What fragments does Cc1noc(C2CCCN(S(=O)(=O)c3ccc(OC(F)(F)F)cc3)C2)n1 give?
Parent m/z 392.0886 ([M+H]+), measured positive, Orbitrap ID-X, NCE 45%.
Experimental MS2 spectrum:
59.0601;52  68.0491;25 [C4H6N+]  82.0647;34 [C5H8N+]  83.0726;33 [C5H9N+]  166.0971;20 [C8H12N3O+]  179.0311;31  189.0267;100  224.9826;72 [C7H4F3O3S+]
